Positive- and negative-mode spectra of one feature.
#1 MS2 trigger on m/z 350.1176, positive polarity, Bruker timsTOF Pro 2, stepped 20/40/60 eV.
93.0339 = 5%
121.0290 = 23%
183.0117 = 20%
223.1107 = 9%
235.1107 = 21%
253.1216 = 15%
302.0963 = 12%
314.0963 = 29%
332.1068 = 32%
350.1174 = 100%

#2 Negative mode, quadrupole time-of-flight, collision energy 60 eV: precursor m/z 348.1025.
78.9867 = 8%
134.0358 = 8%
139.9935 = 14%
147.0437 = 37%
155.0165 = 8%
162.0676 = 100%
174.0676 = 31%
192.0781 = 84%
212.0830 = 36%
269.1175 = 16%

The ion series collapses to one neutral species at 349.1103 from 350.1176 as [M+H]+, 349.1098 from 348.1025 as [M-H]-.
Formula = C16H19N3O4S
Fragments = from the [M+H]+ precursor, 332.1068 C16H18N3O3S+, 314.0963 C16H16N3O2S+, 302.0963 C15H16N3O2S+, 183.0117 C8H7O3S+
Smiles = CS(=O)(=O)c1ccc(C(=O)Nc2cc(C3CCOCC3)[nH]n2)cc1
